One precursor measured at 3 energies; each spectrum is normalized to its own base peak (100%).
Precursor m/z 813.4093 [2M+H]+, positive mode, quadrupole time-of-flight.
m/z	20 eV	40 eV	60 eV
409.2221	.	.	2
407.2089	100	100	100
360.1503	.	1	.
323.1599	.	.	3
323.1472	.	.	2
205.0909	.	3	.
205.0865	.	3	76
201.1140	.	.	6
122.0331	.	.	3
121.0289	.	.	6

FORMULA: C23H26N4O3
SMILES: O=C(c1cccc(OCC2CCCO2)c1)N1CCC(c2nnc3ccccn23)CC1
